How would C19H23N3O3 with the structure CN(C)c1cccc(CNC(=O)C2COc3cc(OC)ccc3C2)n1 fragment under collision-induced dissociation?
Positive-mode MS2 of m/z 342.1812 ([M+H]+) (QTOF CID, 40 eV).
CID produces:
# Peak m/z,Rel. Int. %,assignment
94.0655,16,C6H8N+
95.0730,8,
105.0703,5,C8H9+
106.0656,27,C7H8N+
135.0811,17,C9H11O+
135.0923,100,C8H11N2+
137.0600,28,C8H9O2+
152.1188,20,C8H14N3+
163.0759,39,C10H11O2+
206.1299,6,C11H16N3O+
271.1448,5,C16H19N2O2+
342.1814,9,C19H24N3O3+
CCS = 175.1
